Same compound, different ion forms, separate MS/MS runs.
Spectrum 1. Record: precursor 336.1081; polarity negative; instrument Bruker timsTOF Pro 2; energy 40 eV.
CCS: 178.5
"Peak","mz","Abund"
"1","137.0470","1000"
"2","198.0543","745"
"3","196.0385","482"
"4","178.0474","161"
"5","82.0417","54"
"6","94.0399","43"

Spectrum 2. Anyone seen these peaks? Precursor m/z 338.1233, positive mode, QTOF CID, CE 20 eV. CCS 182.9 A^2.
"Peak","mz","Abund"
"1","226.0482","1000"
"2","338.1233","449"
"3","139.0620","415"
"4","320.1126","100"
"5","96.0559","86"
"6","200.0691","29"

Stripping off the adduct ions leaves 337.1154 from 336.1081 as [M-H]-; 337.1160 from 338.1233 as [M+H]+.
1. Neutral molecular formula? C15H14F3N5O
2. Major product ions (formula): from the [M-H]- precursor, 198.0543 C10H7F3N-; 196.0385 C10H5F3N-; 178.0474 C10H6F2N-; 137.0470 C5H5N4O-; 94.0399 C4H4N3-
3. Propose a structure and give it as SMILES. Cn1c(C(=O)NCCc2nnc[nH]2)cc2cc(C(F)(F)F)ccc21
4. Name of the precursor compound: 1-methyl-N-[2-(4H-1,2,4-triazol-3-yl)ethyl]-5-(trifluoromethyl)-1H-indole-2-carboxamide
